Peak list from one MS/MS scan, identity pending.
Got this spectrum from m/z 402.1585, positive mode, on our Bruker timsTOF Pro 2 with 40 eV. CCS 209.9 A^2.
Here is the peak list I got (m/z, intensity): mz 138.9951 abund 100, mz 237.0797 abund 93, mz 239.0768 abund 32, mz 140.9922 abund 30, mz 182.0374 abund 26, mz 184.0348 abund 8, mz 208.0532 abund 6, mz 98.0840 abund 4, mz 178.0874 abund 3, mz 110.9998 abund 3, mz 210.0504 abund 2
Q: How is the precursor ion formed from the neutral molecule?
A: [M+H]+
Q: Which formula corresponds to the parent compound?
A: C21H24ClN3O3
Q: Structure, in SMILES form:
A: COc1ccccc1NC(=O)CCN1CCN(C(=O)c2ccc(Cl)cc2)CC1
